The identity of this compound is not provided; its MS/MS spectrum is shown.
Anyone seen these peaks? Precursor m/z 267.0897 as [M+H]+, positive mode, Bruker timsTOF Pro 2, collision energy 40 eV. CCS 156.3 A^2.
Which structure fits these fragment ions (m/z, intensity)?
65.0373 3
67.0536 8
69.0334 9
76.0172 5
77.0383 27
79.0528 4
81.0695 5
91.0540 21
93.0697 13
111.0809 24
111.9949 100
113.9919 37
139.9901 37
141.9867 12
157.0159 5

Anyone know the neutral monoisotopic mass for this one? 266.0822
What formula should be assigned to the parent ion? C13H16ClN2O2+
Annotated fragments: 139.9901 C6H3ClNO+, 111.9949 C5H3ClN+, 111.0809 C7H11O+, 91.0540 C7H7+, 77.0383 C6H5+
Give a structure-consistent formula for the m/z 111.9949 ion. C5H3ClN+
Seeing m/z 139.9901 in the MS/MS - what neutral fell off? C7H13NO
Which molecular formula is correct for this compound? C13H15ClN2O2
Degree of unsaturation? 7
functional_groups: amide, pyridine, aryl chloride
Structure, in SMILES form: O=C(NC1CC2OCCCC12)c1ccc(Cl)cn1
